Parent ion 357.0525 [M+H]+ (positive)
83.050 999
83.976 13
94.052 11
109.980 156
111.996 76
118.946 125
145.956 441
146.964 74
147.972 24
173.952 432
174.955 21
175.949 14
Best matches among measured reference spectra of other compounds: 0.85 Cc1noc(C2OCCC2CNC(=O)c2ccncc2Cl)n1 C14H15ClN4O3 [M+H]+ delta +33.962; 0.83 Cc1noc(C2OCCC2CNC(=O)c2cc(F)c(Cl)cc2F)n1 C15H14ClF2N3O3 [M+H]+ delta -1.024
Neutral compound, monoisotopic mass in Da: 356.0443
MolecularFormula: C14H14Cl2N4O3
Fragmentation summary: 173.952 C6H2Cl2NO+; 145.956 C5H2Cl2N+; 111.996 C5H3ClN+; 109.980 C5HClN+; 83.050 C5H7O+
Degrees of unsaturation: 9
Resolved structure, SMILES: Cc1noc(C2OCCC2CNC(=O)c2c(Cl)cncc2Cl)n1
Title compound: 3,5-dichloro-N-{[(2S,3S)-2-(3-methyl-1,2,4-oxadiazol-5-yl)oxolan-3-yl]methyl}pyridine-4-carboxamide
MS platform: Bruker timsTOF Pro 2
CE: 60 eV
Collision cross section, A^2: 175.1
